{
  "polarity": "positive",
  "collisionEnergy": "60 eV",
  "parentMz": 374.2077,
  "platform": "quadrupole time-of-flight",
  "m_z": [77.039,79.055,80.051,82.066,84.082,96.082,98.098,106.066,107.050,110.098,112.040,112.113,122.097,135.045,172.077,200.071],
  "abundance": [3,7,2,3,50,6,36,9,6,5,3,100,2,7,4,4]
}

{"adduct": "[M+H]+", "neutral_mass": "373.2002", "precursor_ion": "C20H28N3O4+", "fragments": "112.113 C7H14N+; 106.066 C7H8N+; 98.098 C6H12N+; 84.082 C5H10N+; 79.055 C6H7+", "formula": "C20H27N3O4", "rdbe": "9", "groups": "carboxylic acid; amide; lactam; tertiary amine; benzene ring; pyrrolidine", "smiles": "CCN1CCCC1CN1CC(C(=O)NC(C(=O)O)c2ccccc2)CC1=O"}
